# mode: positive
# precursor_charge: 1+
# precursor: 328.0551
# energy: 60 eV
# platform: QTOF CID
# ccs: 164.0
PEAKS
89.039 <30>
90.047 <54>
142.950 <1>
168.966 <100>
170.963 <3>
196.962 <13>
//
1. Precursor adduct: [M+H]+
2. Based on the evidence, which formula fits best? C14H18BrNO3
3. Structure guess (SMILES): COC1CC(CO)N(C(=O)c2cccc(Br)c2C)C1
